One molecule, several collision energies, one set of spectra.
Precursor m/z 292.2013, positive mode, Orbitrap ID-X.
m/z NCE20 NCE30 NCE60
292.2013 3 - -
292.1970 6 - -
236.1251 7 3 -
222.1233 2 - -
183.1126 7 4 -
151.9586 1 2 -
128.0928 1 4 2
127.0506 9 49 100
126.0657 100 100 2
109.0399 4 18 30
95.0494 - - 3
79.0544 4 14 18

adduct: [M+H]+
fragments: 126.0657 C5H8N3O+, 109.0399 C5H5N2O+, 79.0544 C6H7+
formula: C16H25N3O2
smiles: CCC(CC)n1nc(C)cc1C(=O)NC1C=CC(CO)C1
